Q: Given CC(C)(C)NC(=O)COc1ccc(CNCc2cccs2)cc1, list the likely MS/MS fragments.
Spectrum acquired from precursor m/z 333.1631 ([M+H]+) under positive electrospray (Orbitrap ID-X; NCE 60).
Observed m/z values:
MINOR (below 5%): 41.038 / 43.054 / 97.010. MODERATE (5-30%): 57.070 / 69.070 / 71.085 / 72.080 / 97.064 / 114.091. MAJOR (above 30% of base peak): 58.028.
